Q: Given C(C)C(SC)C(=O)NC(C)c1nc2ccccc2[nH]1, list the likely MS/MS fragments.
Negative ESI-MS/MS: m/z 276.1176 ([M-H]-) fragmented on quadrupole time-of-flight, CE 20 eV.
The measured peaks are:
mzs <- c(143.062, 160.088, 230.130, 261.095, 276.118)
intensities <- c(5, 100, 23, 3, 47)
assignment <- c("C9H7N2-", "C9H10N3-", "C13H16N3O-", "C13H15N3OS-", "C14H18N3OS-")
